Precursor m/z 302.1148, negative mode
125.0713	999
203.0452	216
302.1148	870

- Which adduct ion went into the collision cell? [M-H]-
- What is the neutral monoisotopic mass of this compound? 303.1219
- Formula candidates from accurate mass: C15H17N3O4 (+0.6 ppm), C10H20F3N3O2S (-2.5 ppm), C12H21ClF3NO2 (+2.6 ppm), C11H24F2NO2PS (-4.2 ppm), C18H16F3N (-4.6 ppm); 19 CHNOPSFCl formulas within 5 ppm
- Best-fit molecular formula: C15H17N3O4
- Precursor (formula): C15H16N3O4-
- Annotate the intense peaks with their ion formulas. 203.0452 C10H7N2O3-
- Enter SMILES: CC(C)(C)C(=O)Nc1nnc(-c2ccc3c(c2)OCCO3)o1
- Instrument: Orbitrap ID-X
- CE: merged NCE 20/45/60
